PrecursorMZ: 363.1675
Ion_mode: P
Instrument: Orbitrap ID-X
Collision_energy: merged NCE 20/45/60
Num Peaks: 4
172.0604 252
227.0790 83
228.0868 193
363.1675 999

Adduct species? [M+Na]+
Which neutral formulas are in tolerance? C18H26F2N2S (-0.6 ppm), C20H24N2O3 (-1.2 ppm), C15H27F3N2OS (-3.9 ppm), C17H25FN2O4 (-4.6 ppm); 20 CHNOPSFCl formulas within 5 ppm
Which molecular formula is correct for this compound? C20H24N2O3
Groups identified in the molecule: amide; benzene ring
Resolved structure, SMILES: CC(=O)Nc1cccc(NC(=O)C(C)Oc2ccc(C(C)C)cc2)c1
